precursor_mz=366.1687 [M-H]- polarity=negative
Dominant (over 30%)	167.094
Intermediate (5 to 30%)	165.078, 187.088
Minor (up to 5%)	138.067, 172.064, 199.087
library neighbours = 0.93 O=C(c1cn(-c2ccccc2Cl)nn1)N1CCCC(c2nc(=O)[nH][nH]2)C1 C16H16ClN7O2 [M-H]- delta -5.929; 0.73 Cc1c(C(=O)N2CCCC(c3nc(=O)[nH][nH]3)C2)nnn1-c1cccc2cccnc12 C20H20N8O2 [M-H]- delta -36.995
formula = C18H21N7O2
fragments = 167.094 C7H11N4O-; 165.078 C7H9N4O-
smiles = CCc1ccccc1-n1cc(C(=O)N2CCCC(c3nc(=O)[nH][nH]3)C2)nn1
instrument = Bruker timsTOF Pro 2
collision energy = 40 eV
ccs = 207.2
